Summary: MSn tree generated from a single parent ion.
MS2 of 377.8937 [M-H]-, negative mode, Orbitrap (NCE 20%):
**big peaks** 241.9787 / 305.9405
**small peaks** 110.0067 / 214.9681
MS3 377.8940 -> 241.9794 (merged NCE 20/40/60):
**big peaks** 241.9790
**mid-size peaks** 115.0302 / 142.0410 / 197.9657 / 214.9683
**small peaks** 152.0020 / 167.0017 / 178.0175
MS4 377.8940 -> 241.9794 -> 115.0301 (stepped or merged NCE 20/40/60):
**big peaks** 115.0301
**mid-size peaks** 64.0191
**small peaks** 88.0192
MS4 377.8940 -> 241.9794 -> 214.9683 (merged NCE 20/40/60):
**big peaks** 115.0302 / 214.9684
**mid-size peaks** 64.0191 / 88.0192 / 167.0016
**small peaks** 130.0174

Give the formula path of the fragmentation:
C8H7Cl3N3O4S2- -(Cl2H2O2S)-> C8H5ClN3O2S- -(CHN)-> C7H4ClN2O2S-
Q: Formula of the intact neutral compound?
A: C8H8Cl3N3O4S2
Q: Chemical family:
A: Thiadiazines / Benzothiadiazines
Q: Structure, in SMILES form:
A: NS(=O)(=O)c1cc2c(cc1Cl)NC(C(Cl)Cl)NS2(=O)=O
